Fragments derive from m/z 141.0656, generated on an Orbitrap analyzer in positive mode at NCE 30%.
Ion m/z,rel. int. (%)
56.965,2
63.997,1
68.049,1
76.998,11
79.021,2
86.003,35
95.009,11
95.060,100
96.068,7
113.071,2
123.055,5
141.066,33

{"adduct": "[M+H]+", "neutral_mass": "140.0586", "precursor_ion": "C6H9N2O2+", "fragments": "123.055 C6H7N2O+, 96.068 C5H8N2+, 95.060 C5H7N2+", "neutral_losses": "H2O (water) to 123.055; CH2O2 (formic acid (or H2O + CO)) to 95.060", "formula": "C6H8N2O2", "rdbe": "4", "groups": "carboxylic acid; pyrazole", "smiles": "Cn1nccc1CC(=O)O"}
